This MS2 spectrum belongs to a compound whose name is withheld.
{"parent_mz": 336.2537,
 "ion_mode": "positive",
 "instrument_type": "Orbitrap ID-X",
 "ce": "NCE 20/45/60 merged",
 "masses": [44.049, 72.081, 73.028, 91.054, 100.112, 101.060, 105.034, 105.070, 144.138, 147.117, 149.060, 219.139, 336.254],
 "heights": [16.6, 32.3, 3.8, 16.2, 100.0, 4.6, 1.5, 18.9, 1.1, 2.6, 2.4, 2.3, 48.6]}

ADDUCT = [M+H]+
FORMULA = C20H33NO3
GROUPS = ester, tertiary amine, benzene ring
SMILES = CCN(CC)CCOCCOC(=O)C(CC)(CC)c1ccccc1
NAME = Oxeladin
